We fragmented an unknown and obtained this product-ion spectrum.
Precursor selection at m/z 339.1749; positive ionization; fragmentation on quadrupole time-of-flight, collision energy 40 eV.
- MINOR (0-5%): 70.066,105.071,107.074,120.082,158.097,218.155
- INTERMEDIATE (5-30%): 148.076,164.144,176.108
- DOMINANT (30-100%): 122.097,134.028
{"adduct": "[M+H]+", "precursor_ion": "C17H27N2O3S+", "formula": "C17H26N2O3S", "rdbe": "6", "groups": "amide, sulfonamide, benzene ring", "smiles": "Cc1ccc(C)c(N(C(=O)CCN2CCCS2(=O)=O)C(C)C)c1"}
